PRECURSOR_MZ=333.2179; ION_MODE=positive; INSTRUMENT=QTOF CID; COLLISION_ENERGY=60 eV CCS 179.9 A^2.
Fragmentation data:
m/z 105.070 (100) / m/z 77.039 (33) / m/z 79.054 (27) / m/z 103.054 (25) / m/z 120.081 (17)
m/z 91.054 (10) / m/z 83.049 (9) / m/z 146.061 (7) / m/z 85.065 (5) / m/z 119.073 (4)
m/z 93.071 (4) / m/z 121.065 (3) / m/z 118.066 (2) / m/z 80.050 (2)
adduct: [M+H]+
formula: C19H28N2O3
smiles: CC1(NC(=O)NCc2cccc(COC3CCCC3)c2)CCOC1
